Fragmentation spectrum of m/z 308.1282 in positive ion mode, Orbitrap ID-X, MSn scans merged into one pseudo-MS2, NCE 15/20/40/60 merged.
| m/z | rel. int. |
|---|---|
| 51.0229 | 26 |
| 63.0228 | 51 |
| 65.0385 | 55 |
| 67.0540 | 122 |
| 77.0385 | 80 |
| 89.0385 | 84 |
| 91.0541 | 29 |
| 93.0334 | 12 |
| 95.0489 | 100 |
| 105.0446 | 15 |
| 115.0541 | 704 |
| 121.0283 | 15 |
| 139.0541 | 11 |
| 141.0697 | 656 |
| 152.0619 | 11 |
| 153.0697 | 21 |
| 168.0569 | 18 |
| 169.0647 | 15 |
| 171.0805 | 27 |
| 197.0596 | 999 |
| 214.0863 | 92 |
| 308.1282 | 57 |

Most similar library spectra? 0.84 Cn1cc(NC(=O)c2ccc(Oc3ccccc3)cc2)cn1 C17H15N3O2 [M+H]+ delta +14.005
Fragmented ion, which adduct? [M+H]+
Which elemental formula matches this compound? C19H17NO3
Give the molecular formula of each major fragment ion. 197.0596 C13H9O2+; 141.0697 C11H9+; 67.0540 C5H7+
Proposed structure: O=C(NCCc1ccoc1)c1ccc(Oc2ccccc2)cc1
